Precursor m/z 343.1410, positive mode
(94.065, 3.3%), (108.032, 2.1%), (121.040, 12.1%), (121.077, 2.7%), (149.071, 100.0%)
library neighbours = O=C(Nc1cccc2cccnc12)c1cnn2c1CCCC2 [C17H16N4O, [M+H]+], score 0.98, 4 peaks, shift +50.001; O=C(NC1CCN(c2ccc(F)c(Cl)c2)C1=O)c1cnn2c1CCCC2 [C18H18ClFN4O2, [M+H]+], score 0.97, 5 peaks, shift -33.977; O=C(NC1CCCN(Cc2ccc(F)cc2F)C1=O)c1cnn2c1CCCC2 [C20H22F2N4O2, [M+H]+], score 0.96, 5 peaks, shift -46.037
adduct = [M+H]+
neutral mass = 342.1328
formula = C17H18N4O4
fragments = 149.071 C8H9N2O+; 121.040 C6H5N2O+; 94.065 C6H8N+
smiles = O=C(O)CNC(=O)c1ccc(NC(=O)c2cnn3c2CCCC3)cc1
name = 2-[(4-{4H,5H,6H,7H-pyrazolo[1,5-a]pyridine-3-amido}phenyl)formamido]acetic acid
instrument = Bruker timsTOF Pro 2
collision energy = 60 eV
ccs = 192.7
